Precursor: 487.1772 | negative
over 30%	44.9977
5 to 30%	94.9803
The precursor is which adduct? [M+HCOO]-. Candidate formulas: C25H27FO6 (-0.4 ppm), C15H31ClF4N4O2S (-0.5 ppm), C21H26N6O3S (+0.7 ppm), C14H29F3N2O10 (+3.5 ppm); 98 CHNOPSFCl formulas within 5 ppm. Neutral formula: C21H26N6O3S. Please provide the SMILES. COc1ccccc1S(=O)(=O)N1CCCN(c2ccc3nnc(C4CCC4)n3n2)CC1. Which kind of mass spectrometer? Orbitrap ID-X. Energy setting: NCE 20%.
